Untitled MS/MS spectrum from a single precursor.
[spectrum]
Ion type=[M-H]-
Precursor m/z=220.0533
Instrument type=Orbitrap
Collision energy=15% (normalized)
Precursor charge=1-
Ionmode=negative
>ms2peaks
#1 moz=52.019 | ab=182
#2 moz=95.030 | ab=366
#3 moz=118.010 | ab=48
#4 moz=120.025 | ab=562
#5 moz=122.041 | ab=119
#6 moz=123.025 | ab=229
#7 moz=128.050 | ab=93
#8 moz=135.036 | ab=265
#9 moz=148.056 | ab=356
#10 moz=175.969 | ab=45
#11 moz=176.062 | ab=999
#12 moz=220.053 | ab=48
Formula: C10H8FN3O2
Smiles: O=C(O)c1cn(Cc2cccc(F)c2)nn1
